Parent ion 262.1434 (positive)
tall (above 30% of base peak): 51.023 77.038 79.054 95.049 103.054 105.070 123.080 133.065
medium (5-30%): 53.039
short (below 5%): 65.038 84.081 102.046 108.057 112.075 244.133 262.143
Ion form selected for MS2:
[M+H]+
Candidate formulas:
C15H19NO3 (-1.4 ppm), C10H20ClN5O (+1.9 ppm), C10H19F4NO2 (+3.6 ppm), C8H19N7OS (-4.0 ppm), C8H16FN7O2 (+4.5 ppm); 7 CHNOPSFCl formulas within 5 ppm
Q: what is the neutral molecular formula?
C15H19NO3
Which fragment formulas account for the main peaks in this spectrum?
133.065 C9H9O+; 105.070 C8H9+; 103.054 C8H7+; 95.049 C6H7O+; 79.054 C6H7+
Lost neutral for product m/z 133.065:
C6H11NO2
SMILES:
Cc1cc(C)cc(C(=O)N2CCCC(C(=O)O)C2)c1
Which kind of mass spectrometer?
Orbitrap ID-X, MSn scans merged into one pseudo-MS2
Which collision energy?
merged NCE 20/30/40/60
